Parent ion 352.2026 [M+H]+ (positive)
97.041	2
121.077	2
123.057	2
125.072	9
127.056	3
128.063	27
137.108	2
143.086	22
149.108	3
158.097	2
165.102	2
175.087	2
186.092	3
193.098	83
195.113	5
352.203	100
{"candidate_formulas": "C12H27FN7O2P (+1.5 ppm), C21H25N3O2 (+1.8 ppm), C15H27F2N3O4 (-4.7 ppm), C14H30FN5S2 (+7.6 ppm), C17H21N9 (+9.5 ppm); 33 CHNOPSFCl formulas within 10 ppm", "formula": "C21H25N3O2", "precursor_ion": "C21H26N3O2+", "smiles": "CCn1ccnc1C1OCCC1C(=O)N1Cc2ccccc2C2(CC2)C1", "instrument": "Bruker timsTOF Pro 2", "collision_energy": "stepped 20/40/60 eV", "ccs": "185.1"}
